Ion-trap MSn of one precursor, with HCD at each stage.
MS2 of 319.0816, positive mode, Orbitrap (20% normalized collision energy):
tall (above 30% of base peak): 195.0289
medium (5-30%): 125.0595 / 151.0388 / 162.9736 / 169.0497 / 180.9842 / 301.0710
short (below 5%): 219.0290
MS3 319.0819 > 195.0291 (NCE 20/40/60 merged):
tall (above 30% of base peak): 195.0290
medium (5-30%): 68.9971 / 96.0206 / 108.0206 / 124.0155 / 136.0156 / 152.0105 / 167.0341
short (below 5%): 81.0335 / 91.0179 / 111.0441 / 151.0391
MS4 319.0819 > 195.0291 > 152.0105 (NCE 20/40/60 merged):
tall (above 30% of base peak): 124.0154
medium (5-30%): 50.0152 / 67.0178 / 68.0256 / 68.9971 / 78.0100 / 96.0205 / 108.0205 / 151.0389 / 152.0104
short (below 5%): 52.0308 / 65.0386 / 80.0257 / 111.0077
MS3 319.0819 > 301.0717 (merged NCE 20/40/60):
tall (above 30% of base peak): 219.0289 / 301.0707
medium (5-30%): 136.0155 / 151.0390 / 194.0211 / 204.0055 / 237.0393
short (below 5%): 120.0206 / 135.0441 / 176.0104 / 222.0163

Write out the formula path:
C16H15O7+ -(C7H8O2)-> C9H7O5+ -(C2H3O)-> C7H4O4+
C16H15O7+ -(H2O)-> C16H13O6+
Adduct	[M+H]+
Formula	C16H14O7
Np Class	Polyketides; Aromatic polyketides; Benzophenones
Smiles	COC(=O)c1cc(O)cc(O)c1C(=O)c1c(O)cc(C)cc1O
Name	methyl 2-(2,6-dihydroxy-4-methylbenzoyl)-3,5-dihydroxybenzoate
Reported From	Aspergillus wentii
